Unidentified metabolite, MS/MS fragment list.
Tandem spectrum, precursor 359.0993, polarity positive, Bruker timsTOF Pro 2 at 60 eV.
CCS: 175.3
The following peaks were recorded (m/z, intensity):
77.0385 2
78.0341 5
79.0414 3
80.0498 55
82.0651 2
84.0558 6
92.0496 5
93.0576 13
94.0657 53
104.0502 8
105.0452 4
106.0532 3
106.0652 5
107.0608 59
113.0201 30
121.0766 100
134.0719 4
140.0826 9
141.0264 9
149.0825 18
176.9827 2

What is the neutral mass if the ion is [M+H]+? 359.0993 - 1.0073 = 358.0920 Da.
Of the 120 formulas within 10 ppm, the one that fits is C14H16F2N4O3S (+2.5 ppm, RDBE 8).
Fragments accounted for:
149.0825 C7H9N4+, loss of C7H8F2O3S
121.0766 C7H9N2+, loss of C7H8F2N2O3S
113.0201 C6H3F2+, loss of C8H14N4O3S
107.0608 C6H7N2+, loss of C8H10F2N2O3S
80.0498 C5H6N+, loss of C9H11F2N3O3S
Each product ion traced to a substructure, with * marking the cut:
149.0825 *C1CN(*)CC1c1cn(C)nn1
113.0201 *c1cccc(F)c1F
Record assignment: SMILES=COC1CN(S(=O)(=O)c2cccc(F)c2F)CC1c1cn(C)nn1; formula=C14H16F2N4O3S
Any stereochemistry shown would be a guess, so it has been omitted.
